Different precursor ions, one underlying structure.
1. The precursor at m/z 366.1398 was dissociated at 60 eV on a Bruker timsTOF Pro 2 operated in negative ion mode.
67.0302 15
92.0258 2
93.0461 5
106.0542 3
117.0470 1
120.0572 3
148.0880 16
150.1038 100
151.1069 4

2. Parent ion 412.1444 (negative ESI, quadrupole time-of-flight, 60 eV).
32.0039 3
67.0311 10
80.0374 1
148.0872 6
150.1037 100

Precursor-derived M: 367.1471 from 366.1398 as [M-H]-; 367.1462 from 412.1444 as [M+HCOO]-.
formula	C19H21N5OS
fragments	from the [M-H]- precursor, 150.1038 C8H12N3-; 148.0880 C8H10N3-; 93.0461 C5H5N2-; 67.0302 C3H3N2-
smiles	c1cccc(-c2nc(CNC(=O)N3CCCCC3c3cc[nH]n3)cs2)c1
